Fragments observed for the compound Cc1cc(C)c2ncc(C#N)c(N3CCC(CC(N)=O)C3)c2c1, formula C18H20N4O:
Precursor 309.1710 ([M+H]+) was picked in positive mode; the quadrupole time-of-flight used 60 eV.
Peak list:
Peak                    m/z                     Relative intensity [%]  ion
===============================================================================================
1                       168.069                 22                      C11H8N2+
2                       183.082                 51
3                       194.072                 100                     C12H8N3+
4                       195.080                 100
5                       196.090                 30                      C12H10N3+
6                       198.103                 64                      C12H12N3+
7                       209.100                 17
8                       210.103                 29                      C13H12N3+
Ion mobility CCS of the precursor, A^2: 175.2
